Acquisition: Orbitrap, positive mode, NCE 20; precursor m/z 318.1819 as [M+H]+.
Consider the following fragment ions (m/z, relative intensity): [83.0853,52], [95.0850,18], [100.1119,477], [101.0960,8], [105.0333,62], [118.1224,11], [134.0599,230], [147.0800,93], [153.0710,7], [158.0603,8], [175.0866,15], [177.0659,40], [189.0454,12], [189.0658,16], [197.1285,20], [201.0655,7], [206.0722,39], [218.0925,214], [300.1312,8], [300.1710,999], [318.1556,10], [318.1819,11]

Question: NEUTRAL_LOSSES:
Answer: H2O (water) to 300.1710
Question: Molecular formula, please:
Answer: C17H23N3O3
Question: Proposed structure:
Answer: Cc1noc(-c2ccccc2)c1NC(=O)NC(C)(C)C(C)(C)O
